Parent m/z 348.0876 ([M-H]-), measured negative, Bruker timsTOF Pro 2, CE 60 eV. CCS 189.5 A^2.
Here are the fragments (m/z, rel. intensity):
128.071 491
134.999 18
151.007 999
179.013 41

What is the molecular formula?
C15H16ClN5O3
Fragment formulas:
179.013 C7H4ClN4-; 128.071 C6H10NO2-
Which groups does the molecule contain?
carboxylic acid, amide, benzene ring, piperidine, aryl chloride
Candidate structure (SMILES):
O=C(O)C1CCCCN1C(=O)Cn1nnc(-c2ccc(Cl)cc2)n1
